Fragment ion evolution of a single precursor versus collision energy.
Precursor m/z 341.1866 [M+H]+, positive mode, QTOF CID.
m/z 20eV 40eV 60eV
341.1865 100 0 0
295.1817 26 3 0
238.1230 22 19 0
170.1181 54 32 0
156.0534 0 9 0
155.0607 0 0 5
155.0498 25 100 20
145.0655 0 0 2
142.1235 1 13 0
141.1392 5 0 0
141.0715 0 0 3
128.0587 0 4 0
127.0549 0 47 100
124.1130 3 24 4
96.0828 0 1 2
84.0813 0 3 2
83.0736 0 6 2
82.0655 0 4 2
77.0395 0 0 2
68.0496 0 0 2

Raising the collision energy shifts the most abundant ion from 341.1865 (C20H25N2O3+) to 127.0549 (C10H7+).
1. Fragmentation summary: 295.1817 C19H23N2O+, 238.1230 C16H16NO+, 170.1181 C9H16NO2+, 155.0498 C11H7O+, 142.1235 C8H16NO+, 127.0549 C10H7+, 124.1130 C8H14N+
2. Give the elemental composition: C20H24N2O3
3. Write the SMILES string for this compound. CCC(C(=O)O)N1CCCC(NC(=O)c2ccc3ccccc3c2)C1
